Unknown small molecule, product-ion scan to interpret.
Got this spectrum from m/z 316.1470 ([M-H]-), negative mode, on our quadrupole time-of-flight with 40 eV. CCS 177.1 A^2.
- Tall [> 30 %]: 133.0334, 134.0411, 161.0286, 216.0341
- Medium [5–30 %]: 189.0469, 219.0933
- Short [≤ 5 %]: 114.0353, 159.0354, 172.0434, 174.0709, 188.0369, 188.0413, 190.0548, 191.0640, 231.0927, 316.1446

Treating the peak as [M-H]- leaves a neutral of 316.1470 + 1.0073 = 317.1543 Da.
Candidates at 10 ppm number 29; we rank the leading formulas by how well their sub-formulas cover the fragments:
C17H20FN3O2 +1.0 ppm, 94%
C15H19F4N3 +8.7 ppm, 71%
C12H23N5O3S +6.7 ppm, 63%
Alternative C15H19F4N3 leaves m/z 191.0640 unexplained; C17H20FN3O2 annotates it as C10H8FN2O-.
The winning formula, C17H20FN3O2, shows a +1.0 ppm deviation and RDBE 9.
Reading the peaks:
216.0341 C11H5FN2O2-, loss of C6H14N
189.0469 C10H6FN2O-, loss of C7H13NO
161.0286 C9H4FNO-, loss of C8H15N2O
134.0411 C8H5FN-, loss of C9H14N2O2
133.0334 C8H4FN-, loss of C9H15N2O2
Which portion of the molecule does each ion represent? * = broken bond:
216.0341 *C(=O)CN(*)C(=O)c1cc2c(F)cccc2[nH]1
161.0286 *C(=O)c1cc2c(F)cccc2[nH]1
134.0411 *c1cc2c(F)cccc2[nH]1
133.0334 *c1cc2c(F)cccc2[nH]1
Hence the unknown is CCCN1CCCN(C(=O)c2cc3c(F)cccc3[nH]2)CC1=O, corresponding to C17H20FN3O2.
